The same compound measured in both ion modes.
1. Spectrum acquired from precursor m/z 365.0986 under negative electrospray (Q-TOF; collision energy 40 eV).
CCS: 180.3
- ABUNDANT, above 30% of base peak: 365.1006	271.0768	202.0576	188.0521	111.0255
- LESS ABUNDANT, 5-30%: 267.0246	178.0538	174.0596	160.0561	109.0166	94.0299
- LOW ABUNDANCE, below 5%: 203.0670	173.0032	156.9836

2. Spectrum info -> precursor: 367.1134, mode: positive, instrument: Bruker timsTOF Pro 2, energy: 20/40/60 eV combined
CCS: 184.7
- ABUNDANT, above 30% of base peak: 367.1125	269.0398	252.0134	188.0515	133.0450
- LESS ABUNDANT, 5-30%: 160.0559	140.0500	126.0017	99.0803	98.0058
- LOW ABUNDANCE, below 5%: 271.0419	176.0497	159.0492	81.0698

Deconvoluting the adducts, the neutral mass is 366.1059 from 365.0986 as [M-H]-, 366.1061 from 367.1134 as [M+H]+.
Elemental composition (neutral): C17H19FN2O4S
Which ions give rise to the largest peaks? from the [M+H]+ precursor, 269.0398 C11H10FN2O3S+; 252.0134 C11H7FNO3S+; 188.0515 C11H7FNO+; 160.0559 C10H7FN+; 140.0500 C10H6N+
Structure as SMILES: CC1(NS(=O)(=O)c2cccnc2Oc2ccc(F)cc2)CCOCC1
